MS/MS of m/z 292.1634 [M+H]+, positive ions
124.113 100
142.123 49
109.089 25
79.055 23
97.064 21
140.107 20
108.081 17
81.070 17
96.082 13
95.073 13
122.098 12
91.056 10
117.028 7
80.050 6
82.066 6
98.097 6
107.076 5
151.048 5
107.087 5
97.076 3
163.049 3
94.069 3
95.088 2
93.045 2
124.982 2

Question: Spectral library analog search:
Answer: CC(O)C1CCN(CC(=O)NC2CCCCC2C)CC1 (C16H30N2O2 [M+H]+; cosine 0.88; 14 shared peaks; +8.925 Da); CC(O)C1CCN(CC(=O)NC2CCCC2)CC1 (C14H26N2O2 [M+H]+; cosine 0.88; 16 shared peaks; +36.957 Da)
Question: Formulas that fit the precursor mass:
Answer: C13H20F3N3O (+1.0 ppm), C11H25N5S2 (+3.4 ppm), C15H21N3O3 (-7.4 ppm); 15 CHNOPSFCl formulas within 10 ppm
Question: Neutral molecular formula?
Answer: C13H20F3N3O
Question: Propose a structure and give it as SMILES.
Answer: CC(O)C1CCN(Cc2nccn2CC(F)(F)F)CC1
Question: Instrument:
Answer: Bruker timsTOF Pro 2
Question: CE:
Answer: 60 eV
Question: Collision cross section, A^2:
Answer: 162.3
